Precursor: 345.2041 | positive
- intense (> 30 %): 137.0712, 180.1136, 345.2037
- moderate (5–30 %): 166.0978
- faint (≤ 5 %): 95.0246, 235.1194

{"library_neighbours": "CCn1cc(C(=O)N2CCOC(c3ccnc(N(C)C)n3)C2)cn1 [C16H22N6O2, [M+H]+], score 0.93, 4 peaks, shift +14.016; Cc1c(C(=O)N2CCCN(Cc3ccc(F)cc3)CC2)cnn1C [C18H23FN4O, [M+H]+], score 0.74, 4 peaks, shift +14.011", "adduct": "[M+H]+", "neutral_mass": "344.1961", "formula": "C17H24N6O2", "groups": "amide, morpholine, pyrazole, pyrimidine", "smiles": "CCCn1cc(C(=O)N2CCOC(c3ccnc(N(C)C)n3)C2)cn1", "instrument": "Bruker timsTOF Pro 2", "collision_energy": "20 eV", "ccs": "187.7"}
